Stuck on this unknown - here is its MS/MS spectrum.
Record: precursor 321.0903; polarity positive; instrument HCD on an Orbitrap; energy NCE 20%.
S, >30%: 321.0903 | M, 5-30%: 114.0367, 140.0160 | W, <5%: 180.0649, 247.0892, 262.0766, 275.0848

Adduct [M+H]+ -> M = 321.0903 - 1.0073 = 320.0830 Da
Candidates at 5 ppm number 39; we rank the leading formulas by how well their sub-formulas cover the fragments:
C15H16N2O4S -0.2 ppm, 100%
C10H17ClN6O2S +2.5 ppm, 100%
C12H17FN2O5S -3.7 ppm, 100%
Tied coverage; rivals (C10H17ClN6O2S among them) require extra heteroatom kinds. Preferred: C15H16N2O4S, -0.2 ppm, RDBE 9.
With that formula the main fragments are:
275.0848 C14H15N2O2S+, loss of formic acid (or H2O + CO) (CH2O2)
140.0160 C6H6NOS+, loss of C9H11NO3
114.0367 C5H8NS+, loss of C10H9NO4
Fragment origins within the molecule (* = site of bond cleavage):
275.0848 *COc1ccc(NC(=O)c2sc(C)nc2C)c(C)c1
140.0160 *C(=O)c1sc(C)nc1C
114.0367 *c1sc(C)nc1C
Match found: C15H16N2O4S / c1cc(NC(=O)c2sc(C)nc2C)c(C)cc1OCC(=O)O
